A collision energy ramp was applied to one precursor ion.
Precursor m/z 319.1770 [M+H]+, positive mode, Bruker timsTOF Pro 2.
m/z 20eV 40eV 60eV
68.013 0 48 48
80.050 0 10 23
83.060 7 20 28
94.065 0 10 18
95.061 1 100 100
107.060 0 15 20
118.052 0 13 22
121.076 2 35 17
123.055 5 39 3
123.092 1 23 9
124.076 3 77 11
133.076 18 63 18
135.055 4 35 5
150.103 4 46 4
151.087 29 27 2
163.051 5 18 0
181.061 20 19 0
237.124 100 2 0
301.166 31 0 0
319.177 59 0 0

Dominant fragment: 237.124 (C12H17N2O3+) at low energy, 95.061 (C5H7N2+) at high energy.
Fragments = 301.166 C16H21N4O2+, 237.124 C12H17N2O3+, 181.061 C8H9N2O3+, 163.051 C8H7N2O2+, 151.087 C8H11N2O+, 150.103 C8H12N3+, 135.055 C7H7N2O+, 133.076 C8H9N2+
Formula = C16H22N4O3
Smiles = CCC(C)c1cc(C(=O)NC2CCOC2c2cnn(C)c2)on1
Name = 3-(butan-2-yl)-N-[(2R,3S)-2-(1-methyl-1H-pyrazol-4-yl)oxolan-3-yl]-1,2-oxazole-5-carboxamide
